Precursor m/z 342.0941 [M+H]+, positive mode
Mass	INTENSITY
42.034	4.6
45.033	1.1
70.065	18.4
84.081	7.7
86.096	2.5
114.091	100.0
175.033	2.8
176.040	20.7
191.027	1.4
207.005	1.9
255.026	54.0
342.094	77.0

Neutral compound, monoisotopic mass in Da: 341.0868
Formula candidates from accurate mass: C14H19N3O3S2 (+0.1 ppm), C12H19ClF2N3O2P (-1.0 ppm), C9H14F3N7O2S (-4.0 ppm); 42 CHNOPSFCl formulas within 5 ppm
Composition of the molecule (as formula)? C14H19N3O3S2
Fragment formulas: 255.026 C10H11N2O2S2+, 176.040 C9H8N2S+, 114.091 C6H12NO+
Proposed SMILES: CS(=O)(=O)c1cccc2sc(NCCN3CCOCC3)nc12
Instrument: Orbitrap ID-X
Which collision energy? merged NCE 20/30/45/60
